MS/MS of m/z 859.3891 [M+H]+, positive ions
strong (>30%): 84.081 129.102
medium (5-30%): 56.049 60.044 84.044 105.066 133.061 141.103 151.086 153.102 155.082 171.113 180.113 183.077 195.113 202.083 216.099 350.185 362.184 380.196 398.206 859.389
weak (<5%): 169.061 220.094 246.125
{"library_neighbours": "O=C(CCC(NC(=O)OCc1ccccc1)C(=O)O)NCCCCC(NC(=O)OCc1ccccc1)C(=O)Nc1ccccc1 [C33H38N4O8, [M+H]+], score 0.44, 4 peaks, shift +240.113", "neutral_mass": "858.3832", "formula": "C33H54N12O15", "fragments": "180.113 C9H14N3O+; 171.113 C8H15N2O2+; 133.061 C4H9N2O3+; 129.102 C6H13N2O+; 84.081 C5H10N+; 84.044 C4H6NO+; 60.044 C2H6NO+; 56.049 C3H6N+", "rdbe": "13", "groups": "carboxylic acid; amide; lactam; alcohol; primary amine", "name": "Nonathymulin", "smiles": "CC(NC(=O)C1CCC(=O)N1)C(=O)NC(CCCCN)C(=O)NC(CO)C(=O)NC(CCC(N)=O)C(=O)NCC(=O)NCC(=O)NC(CO)C(=O)NC(CC(N)=O)C(=O)O", "instrument": "Orbitrap ID-X, MSn scans merged into one pseudo-MS2", "collision_energy": "merged NCE 20/30/40/45/60"}
